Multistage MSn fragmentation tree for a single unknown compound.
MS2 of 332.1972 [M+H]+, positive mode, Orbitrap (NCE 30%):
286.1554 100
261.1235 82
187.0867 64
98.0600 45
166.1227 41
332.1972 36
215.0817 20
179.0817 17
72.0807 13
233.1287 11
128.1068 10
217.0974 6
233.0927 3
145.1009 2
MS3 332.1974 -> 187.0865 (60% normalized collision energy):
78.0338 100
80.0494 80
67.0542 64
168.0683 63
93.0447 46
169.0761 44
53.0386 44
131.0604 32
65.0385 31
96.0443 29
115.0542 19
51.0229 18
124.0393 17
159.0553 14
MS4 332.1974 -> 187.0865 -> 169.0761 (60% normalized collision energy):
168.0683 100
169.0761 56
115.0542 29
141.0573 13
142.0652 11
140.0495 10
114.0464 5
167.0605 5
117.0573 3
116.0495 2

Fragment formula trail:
C18H26N3O3+ -(C7H15NO2)-> C11H11N2O+ -(H2O)-> C11H9N2+
FORMULA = C18H25N3O3
SMILES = CCOC(=O)c1cccnc1N1CCC(C(=O)N2CCCC2)CC1
